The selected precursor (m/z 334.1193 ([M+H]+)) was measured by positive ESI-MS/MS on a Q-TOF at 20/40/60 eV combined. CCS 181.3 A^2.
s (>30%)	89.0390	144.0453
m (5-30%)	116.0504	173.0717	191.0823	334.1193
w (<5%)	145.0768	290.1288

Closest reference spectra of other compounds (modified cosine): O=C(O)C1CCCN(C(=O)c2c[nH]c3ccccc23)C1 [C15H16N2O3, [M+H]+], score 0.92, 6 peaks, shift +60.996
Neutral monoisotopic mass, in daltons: 333.1113
Q: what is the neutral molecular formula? C19H15N3O3
What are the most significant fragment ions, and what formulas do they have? 191.0823 C10H11N2O2+; 173.0717 C10H9N2O+; 145.0768 C9H9N2+; 144.0453 C9H6NO+; 116.0504 C8H6N+
Substructure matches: ester, benzene ring, pyridine, indole, pyrimidine
Tentative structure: Cc1cccc2nc(COC(=O)c3cc4ccccc4[nH]3)cc(=O)n12
